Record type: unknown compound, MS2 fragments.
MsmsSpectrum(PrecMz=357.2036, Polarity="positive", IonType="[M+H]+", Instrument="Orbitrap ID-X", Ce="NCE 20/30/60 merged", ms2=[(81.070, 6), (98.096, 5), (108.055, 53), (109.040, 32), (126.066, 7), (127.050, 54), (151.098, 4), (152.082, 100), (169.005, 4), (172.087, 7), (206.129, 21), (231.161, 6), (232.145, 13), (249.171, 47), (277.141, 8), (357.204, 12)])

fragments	249.171 C13H21N4O+; 152.082 C7H10N3O+; 108.055 C5H6N3+
formula	C18H24N6O2
rdbe	10
groups	amide; piperazine; pyrazole
smiles	C12CCCCC1N(C(=O)c1[nH]ncc1C)CCN2C(=O)c1[nH]ncc1C
